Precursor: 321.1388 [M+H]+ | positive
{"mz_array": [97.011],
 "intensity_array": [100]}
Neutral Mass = 320.1307
Candidate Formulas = C16H26Cl2O2 (+1.7 ppm), C15H20N4O2S (+2.6 ppm), C14H25ClN2O2S (-3.1 ppm); 48 CHNOPSFCl formulas within 10 ppm
Formula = C15H20N4O2S
Fragments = 97.011 C5H5S+
Rdbe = 8
Smiles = Cc1noc(CCC(=O)N2CCN(Cc3cccs3)CC2)n1
Instrument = Bruker timsTOF Pro 2
Collision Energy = 40 eV
